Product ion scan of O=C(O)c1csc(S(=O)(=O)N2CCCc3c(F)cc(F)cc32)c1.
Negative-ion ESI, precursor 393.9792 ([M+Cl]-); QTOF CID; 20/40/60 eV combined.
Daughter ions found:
168.0635=100.0 C9H8F2N- | 232.0245=40.9 C9H8F2NO2S- | 358.0019=30.8 C14H10F2NO4S2- | 166.0479=9.9 C9H6F2N-
CCS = 172.9
